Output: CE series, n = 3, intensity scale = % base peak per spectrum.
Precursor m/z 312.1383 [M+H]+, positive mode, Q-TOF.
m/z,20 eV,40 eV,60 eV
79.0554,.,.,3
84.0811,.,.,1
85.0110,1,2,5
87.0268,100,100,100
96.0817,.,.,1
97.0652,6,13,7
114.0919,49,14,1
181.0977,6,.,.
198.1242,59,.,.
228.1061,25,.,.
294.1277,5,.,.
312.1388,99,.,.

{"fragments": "228.1061 C11H18NO2S+, 198.1242 C9H16N3O2+, 114.0919 C6H12NO+, 97.0652 C6H9O+, 87.0268 C4H7S+", "formula": "C14H21N3O3S", "smiles": "Cc1noc(C(NC(=O)C2CCCS2)C2CCOCC2)n1"}
